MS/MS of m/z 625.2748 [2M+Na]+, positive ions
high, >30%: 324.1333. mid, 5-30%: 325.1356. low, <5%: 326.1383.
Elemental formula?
C16H19N3O3
Which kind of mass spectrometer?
Bruker timsTOF Pro 2
Energy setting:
40 eV
CCS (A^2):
247.2
